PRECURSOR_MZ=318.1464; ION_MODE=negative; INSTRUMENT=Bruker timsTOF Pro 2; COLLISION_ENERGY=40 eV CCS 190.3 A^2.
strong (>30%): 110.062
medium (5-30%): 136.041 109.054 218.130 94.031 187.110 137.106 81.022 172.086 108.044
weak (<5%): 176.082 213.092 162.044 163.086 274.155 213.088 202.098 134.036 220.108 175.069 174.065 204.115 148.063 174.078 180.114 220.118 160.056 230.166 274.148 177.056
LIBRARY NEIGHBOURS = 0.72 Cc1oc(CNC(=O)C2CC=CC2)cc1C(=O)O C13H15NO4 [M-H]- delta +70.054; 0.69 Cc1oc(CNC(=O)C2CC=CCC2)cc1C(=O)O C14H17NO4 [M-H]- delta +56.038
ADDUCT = [M-H]-
FORMULA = C16H21N3O4
RDBE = 8
GROUPS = carboxylic acid, amide, furan, pyrazole
SMILES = CCCn1nc(C)c(C(=O)NCc2cc(C(=O)O)c(C)o2)c1C
